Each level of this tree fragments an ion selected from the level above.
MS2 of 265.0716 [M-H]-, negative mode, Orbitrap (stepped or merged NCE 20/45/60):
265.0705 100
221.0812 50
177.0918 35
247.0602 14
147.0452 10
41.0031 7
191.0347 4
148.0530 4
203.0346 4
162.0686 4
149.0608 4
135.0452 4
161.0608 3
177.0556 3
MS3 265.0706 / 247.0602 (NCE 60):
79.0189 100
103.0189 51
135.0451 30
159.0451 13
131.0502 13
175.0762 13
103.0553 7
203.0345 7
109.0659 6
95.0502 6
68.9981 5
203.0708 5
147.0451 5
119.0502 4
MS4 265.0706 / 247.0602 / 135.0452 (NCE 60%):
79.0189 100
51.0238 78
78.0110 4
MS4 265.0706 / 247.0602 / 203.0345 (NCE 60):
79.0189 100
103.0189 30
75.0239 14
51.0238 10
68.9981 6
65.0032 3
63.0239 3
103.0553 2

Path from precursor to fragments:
C13H13O6-, minus H2O gives C13H11O5-, minus C5H4O3 gives C8H7O2-
C13H13O6-, minus H2O gives C13H11O5-, minus C2H4O gives C11H7O4-
formula: C13H14O6
class: Benzenoids > Benzene and substituted derivatives > Benzoic acids and derivatives
np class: Shikimates and Phenylpropanoids; Coumarins; Isocoumarins
smiles: Cc1c(O)c(C(=O)O)c(O)c2c1C(C)C(C)OC2=O
name: Dihydrocitrinone
